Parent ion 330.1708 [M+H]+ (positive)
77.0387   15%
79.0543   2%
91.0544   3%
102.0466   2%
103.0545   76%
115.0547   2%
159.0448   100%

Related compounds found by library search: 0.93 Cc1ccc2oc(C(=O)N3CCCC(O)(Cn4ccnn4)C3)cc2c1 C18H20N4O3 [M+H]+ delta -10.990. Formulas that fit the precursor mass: C14H26F3NO2S (-0.3 ppm), C19H23NO4 (+2.5 ppm), C17H20FN5O (-5.1 ppm), C10H22F3N7S (+7.8 ppm); 36 CHNOPSFCl formulas within 10 ppm. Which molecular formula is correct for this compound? C19H23NO4. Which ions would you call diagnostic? 77.0387 = phenyl. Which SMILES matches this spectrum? C1CC(C2COCCC2O)N(C(=O)c2cc3cc(C)ccc3o2)C1. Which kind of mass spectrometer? Bruker timsTOF Pro 2. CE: 60 eV. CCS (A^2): 179.5.
